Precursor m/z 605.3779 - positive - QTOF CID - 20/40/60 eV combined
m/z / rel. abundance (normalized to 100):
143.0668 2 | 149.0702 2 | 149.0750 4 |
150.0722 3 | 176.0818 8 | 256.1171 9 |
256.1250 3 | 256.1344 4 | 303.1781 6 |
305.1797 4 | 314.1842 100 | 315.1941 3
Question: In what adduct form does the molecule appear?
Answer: [2M+Na]+
Question: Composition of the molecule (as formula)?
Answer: C16H25N3O2
Question: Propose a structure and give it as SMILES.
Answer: CCN(C)C(C(=O)NCCC(=O)N(C)C)c1ccccc1
